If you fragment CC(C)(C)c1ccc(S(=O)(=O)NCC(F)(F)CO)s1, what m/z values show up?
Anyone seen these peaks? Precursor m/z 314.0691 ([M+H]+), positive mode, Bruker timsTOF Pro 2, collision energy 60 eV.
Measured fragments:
- 77.039,50 (C3H6FO+)
- 79.055,32
- 91.055,100
- 93.071,21
- 95.085,9
- 97.011,24
- 99.027,17
- 103.054,16
- 105.071,15
- 111.026,11
- 112.034,19
- 127.058,41 (C7H11S+)
